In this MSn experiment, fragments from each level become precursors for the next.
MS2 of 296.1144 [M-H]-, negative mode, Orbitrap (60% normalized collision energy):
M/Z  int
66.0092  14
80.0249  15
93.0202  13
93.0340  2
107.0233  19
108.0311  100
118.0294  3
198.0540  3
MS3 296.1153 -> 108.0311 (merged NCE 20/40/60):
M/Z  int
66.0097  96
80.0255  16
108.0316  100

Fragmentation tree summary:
C15H14N5O2- -(C12H12O2)-> C3H2N5-
{"formula": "C15H15N5O2", "smiles": "CC1(C)CC(c2nc(-c3ncn[nH]3)no2)c2ccccc2O1"}
